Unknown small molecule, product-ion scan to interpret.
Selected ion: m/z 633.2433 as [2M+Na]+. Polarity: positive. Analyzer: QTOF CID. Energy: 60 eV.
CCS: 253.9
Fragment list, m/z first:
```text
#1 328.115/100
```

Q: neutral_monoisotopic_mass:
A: 305.1263
Q: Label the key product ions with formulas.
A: 328.115 C16H19NNaO5+
Q: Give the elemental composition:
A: C16H19NO5
Q: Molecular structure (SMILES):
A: CCOC(=O)C1(NC(=O)c2ccc3c(c2)OCO3)CCCC1
